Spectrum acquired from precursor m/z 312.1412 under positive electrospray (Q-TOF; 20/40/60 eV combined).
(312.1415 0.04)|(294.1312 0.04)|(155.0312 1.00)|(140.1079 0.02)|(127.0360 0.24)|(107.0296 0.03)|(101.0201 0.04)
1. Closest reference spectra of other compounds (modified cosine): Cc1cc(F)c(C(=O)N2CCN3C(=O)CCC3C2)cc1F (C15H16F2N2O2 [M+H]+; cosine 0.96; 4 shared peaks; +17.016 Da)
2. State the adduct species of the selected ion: [M+H]+
3. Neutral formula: C16H19F2NO3
4. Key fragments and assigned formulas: 294.1312 C16H18F2NO2+; 155.0312 C8H5F2O+; 127.0360 C7H5F2+
5. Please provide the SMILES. Cc1cc(F)c(C(=O)N2CCCCC2CCC(=O)O)cc1F
